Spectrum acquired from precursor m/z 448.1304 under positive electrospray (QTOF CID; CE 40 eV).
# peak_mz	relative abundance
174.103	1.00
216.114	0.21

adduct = [M+H]+
candidate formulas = C21H23Cl2N5O2 (+0.5 ppm), C15H24ClF6NO5 (-3.6 ppm), C18H23ClFN3O7 (+5.1 ppm), C21H26N3O2PS2 (+6.1 ppm), C12H24ClFN7O6P (+7.4 ppm); 264 CHNOPSFCl formulas within 10 ppm
formula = C21H23Cl2N5O2
fragments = 216.114 C12H14N3O+; 174.103 C10H12N3+
smiles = Cc1nc2cc(C)nn2c(C)c1CCC(=O)N(C)CC(=O)Nc1c(Cl)cccc1Cl
